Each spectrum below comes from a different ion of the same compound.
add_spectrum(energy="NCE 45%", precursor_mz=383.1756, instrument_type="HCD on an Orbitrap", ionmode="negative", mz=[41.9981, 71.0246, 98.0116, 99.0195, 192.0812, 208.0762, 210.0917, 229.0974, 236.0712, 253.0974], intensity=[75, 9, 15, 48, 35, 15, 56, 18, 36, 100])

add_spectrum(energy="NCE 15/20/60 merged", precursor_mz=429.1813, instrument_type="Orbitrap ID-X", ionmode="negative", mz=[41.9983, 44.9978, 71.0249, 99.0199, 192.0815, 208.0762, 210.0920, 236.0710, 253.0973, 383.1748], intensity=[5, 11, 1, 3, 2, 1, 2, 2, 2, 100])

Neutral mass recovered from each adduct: 384.1829 from 383.1756 as [M-H]-, 384.1831 from 429.1813 as [M+HCOO]-.
FORMULA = C25H24N2O2
FRAGMENTS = from the [M-H]- precursor, 253.0974 C15H13N2O2-; 236.0712 C15H10NO2-; 210.0917 C14H12NO-; 99.0195 C3H3N2O2-; 41.9981 CNO-
SMILES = c1(-c2ccc(C(=O)NCC(=O)NC3CCCc4ccccc43)cc2)ccccc1
